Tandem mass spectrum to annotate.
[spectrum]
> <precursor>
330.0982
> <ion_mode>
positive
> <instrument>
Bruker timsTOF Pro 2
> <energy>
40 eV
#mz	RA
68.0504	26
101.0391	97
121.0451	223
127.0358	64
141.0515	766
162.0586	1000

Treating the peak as [M+H]+ leaves a neutral of 330.0982 - 1.0073 = 329.0909 Da.
With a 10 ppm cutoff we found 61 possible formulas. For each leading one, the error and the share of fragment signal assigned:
C15H15ClF3N3 +0.8 ppm, 100%
C15H17F2NO3S +3.7 ppm, 100%
C16H10F3N5 +6.4 ppm, 100%
Fragment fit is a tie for C15H17F2NO3S and C16H10F3N5. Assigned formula C15H17F2NO3S (+3.7 ppm, RDBE 7).
The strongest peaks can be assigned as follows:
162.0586 C6H12NO2S+, loss of C9H6F2O
141.0515 C8H7F2+, loss of C7H11NO3S
127.0358 C7H5F2+, loss of C8H13NO3S
121.0451 C8H6F+, loss of C7H12FNO3S
101.0391 C8H5+, loss of C7H13F2NO3S
Each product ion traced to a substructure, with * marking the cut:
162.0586 *N1CC2CCS(=O)(=O)C2C1
141.0515 *CCc1cc(F)ccc1F
127.0358 *Cc1cc(F)ccc1F
Output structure O=C(CCc1cc(F)ccc1F)N1CC2CCS(=O)(=O)C2C1, formula C15H17F2NO3S.
